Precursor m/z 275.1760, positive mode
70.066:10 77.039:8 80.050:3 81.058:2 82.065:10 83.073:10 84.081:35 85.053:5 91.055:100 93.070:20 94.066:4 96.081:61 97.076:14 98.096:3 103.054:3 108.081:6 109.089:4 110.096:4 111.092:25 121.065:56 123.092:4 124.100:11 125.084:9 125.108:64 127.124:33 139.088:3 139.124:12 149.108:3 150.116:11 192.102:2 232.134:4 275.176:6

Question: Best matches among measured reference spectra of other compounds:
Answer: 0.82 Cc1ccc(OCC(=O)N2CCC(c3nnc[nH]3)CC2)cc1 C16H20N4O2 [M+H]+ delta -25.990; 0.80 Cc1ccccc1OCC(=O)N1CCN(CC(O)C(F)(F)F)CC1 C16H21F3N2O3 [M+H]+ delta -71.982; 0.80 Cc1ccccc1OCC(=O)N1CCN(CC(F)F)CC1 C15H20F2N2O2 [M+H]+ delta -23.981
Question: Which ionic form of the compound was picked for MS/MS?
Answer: [M+H]+
Question: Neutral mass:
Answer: 274.1681
Question: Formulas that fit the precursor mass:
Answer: C16H22N2O2 (+2.2 ppm), C14H27O3P (-3.9 ppm), C15H27ClO2 (-4.5 ppm), C11H22F4N2O (+6.9 ppm), C9H19FN8O (+7.8 ppm); 8 CHNOPSFCl formulas within 10 ppm
Question: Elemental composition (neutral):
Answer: C16H22N2O2
Question: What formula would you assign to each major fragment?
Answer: 127.124 C7H15N2+, 125.108 C7H13N2+, 121.065 C8H9O+, 111.092 C6H11N2+, 96.081 C6H10N+, 93.070 C7H9+, 91.055 C7H7+, 84.081 C5H10N+
Question: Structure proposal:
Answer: Cc1cccc(OCC(=O)N2CCN3CCCC3C2)c1
Question: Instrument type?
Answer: Bruker timsTOF Pro 2
Question: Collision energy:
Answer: 40 eV
Question: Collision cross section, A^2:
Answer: 159.1
